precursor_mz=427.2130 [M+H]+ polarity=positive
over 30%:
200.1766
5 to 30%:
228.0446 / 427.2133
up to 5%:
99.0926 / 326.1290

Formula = C18H30N6O4S
Precursor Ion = C18H31N6O4S+
Fragments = 200.1766 C10H22N3O+
Groups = amide, sulfone, tertiary amine, urea, piperazine, pyrazole
Smiles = CCN(CC)C(=O)CN1CCN(C(=O)Nc2ccnn2C2CCS(=O)(=O)C2)CC1
Instrument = Bruker timsTOF Pro 2
Collision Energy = 20 eV
Ccs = 199.8
